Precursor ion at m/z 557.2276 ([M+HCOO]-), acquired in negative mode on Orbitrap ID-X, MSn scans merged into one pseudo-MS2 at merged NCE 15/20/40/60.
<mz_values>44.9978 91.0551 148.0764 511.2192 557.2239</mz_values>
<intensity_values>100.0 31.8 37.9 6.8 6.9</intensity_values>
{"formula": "C29H31F3N2O3", "smiles": "CNC(=O)C(c1ccccc1)N1CCc2cc(OC)c(OC)cc2C1CCc1ccc(C(F)(F)F)cc1", "name": "Almorexant"}
